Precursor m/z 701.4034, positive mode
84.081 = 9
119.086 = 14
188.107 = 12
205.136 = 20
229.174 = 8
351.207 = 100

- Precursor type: [2M+H]+
- Monoisotopic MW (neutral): 350.1994
- Give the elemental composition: C22H26N2O2
- The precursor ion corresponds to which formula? C44H53N4O4+
- What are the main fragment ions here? 205.136 C12H17N2O+, 119.086 C9H11+, 84.081 C5H10N+
- What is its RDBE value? 11
- Which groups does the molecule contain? amide, benzene ring, piperidine
- Connectivity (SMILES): CC(C)(C(=O)NC1CCN(C(=O)c2ccccc2)CC1)c1ccccc1
- Instrument: Bruker timsTOF Pro 2
- Collision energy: 40 eV
- Collision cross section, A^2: 281.5
